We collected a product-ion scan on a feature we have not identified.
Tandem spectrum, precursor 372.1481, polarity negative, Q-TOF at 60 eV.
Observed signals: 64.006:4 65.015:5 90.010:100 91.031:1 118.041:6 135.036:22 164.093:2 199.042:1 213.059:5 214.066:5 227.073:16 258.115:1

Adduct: [M-H]-
Formula: C18H20FN5O3
Smiles: c1(F)ccc(-n2nc(CCCNC(=O)C3COCCO3)c(C#N)c2N)cc1
